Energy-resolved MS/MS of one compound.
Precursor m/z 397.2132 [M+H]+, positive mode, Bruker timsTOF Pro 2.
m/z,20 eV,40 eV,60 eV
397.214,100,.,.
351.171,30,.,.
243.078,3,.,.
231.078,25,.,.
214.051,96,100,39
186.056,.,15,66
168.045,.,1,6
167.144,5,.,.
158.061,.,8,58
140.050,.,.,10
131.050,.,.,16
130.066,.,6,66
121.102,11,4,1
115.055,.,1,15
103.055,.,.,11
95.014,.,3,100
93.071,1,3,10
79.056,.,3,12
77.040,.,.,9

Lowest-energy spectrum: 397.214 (C23H29N2O4+) on top. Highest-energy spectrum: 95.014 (C5H3O2+) on top.
- From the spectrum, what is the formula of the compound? C23H28N2O4
- Which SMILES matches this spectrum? CCOC1CC(NC(=O)c2cccc(NC(=O)c3ccco3)c2)C12CCCCC2
- Assigned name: N-[3-({3-ethoxyspiro[3.5]nonan-1-yl}carbamoyl)phenyl]furan-2-carboxamide
